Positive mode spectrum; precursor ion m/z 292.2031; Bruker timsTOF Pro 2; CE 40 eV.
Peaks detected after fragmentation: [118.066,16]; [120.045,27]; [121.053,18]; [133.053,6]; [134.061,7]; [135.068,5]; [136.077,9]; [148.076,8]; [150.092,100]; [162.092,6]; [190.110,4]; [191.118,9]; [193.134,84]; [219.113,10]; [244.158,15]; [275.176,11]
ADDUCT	[M+H]+
NEUTRAL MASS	291.1947
PRECURSOR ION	C16H26N3O2+
FRAGMENTS	193.134 C11H17N2O+; 150.092 C9H12NO+; 120.045 C7H6NO+
FORMULA	C16H25N3O2
RDBE	6
GROUPS	amide; methoxy; primary amine; aniline nitrogen; benzene ring; piperazine
SMILES	COc1ccccc1N1CCN(C(=O)C(C)(C)CN)CC1
